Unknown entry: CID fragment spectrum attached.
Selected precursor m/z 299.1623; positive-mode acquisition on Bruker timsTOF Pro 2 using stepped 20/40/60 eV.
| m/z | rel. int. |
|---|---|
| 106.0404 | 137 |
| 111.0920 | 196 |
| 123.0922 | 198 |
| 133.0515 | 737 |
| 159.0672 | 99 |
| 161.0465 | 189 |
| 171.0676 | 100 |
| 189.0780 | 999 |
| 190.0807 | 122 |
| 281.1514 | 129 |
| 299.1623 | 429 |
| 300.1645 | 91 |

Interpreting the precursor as [M+H]+ gives M = 299.1623 - 1.0073, i.e. 298.1550 Da.
10 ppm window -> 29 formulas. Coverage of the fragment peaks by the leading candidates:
C12H19FN6O2 -1.1 ppm, 42%
C7H20ClFN10 +1.8 ppm, 46%
C15H18N6O +2.7 ppm, 93%
C13H23N4O2P -2.8 ppm, 42%
Discriminating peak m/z 281.1514: C15H18N6O explains as C15H17N6+; C7H20ClFN10 has no candidate.
Fragment-based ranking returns C15H18N6O; error = +2.7 ppm, RDBE = 10.
The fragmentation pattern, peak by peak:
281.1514 C15H17N6+, loss of water (H2O)
189.0780 C9H9N4O+, loss of C6H10N2
161.0465 C7H5N4O+, loss of C8H14N2
133.0515 C6H5N4+, loss of C9H14N2O
123.0922 C7H11N2+, loss of C8H8N4O
111.0920 C6H11N2+, loss of C9H8N4O
106.0404 C5H4N3+, loss of C10H15N3O
Putative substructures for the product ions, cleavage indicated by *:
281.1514 *CCC(Nc1nccc(C#N)n1)C(*)c1c(C)nn(C)c1C
189.0780 *C1OCCC1Nc1nccc(C#N)n1
133.0515 *C(*)Nc1nccc(C#N)n1
123.0922 *C(*)c1c(C)nn(C)c1C
Identified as 2-{[(2R,3S)-2-(1,3,5-trimethyl-1H-pyrazol-4-yl)oxolan-3-yl]amino}pyrimidine-4-carbonitrile (C15H18N6O); SMILES: Cn1nc(C)c(C2OCCC2Nc2nccc(C#N)n2)c1C
